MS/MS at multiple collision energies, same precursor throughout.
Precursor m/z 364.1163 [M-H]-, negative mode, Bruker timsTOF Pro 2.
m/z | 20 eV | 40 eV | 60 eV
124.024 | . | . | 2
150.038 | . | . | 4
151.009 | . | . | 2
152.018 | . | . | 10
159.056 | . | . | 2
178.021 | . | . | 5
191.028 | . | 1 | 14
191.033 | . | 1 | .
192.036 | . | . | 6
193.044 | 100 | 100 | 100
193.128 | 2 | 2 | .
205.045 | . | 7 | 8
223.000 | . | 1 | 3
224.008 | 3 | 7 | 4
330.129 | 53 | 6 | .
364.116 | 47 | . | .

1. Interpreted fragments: 193.044 C9H9N2OS-; 191.028 C9H7N2OS-
2. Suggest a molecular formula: C17H23N3O2S2
3. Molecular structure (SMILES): Cc1sc2nc(CSCC(=O)NC3CCCCC3)[nH]c(=O)c2c1C
